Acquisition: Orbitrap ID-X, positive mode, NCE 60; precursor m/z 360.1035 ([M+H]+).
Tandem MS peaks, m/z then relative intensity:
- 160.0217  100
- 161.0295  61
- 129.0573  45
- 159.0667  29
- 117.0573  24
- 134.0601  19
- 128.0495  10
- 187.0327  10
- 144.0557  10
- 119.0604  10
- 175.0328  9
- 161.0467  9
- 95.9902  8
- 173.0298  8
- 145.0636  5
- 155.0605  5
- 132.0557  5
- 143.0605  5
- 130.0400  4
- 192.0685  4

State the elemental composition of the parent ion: C18H14N7S+. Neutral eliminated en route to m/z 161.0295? C9H7N6. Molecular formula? C18H13N7S. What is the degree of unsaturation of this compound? 16. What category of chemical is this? Thioethers / Aryl thioethers. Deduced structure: Cn1cc(-c2ccc3nnc(Sc4ccc5ncccc5c4)n3n2)cn1.
